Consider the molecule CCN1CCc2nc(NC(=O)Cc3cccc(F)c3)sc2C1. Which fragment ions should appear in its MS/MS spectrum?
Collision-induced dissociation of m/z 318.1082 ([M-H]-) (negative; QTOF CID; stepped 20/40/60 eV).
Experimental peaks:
<mz_array>109.0461 125.0180 126.0261 135.0248 148.0880 182.0758 318.1099</mz_array>
<intensity_array>313 170 26 73 153 999 689</intensity_array>
<ann>"C7H6F-" "C5H5N2S-" "C5H6N2S-" "C8H4FO-" "" "C8H12N3S-" "C16H17FN3OS-"</ann>
Collision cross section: 182.3
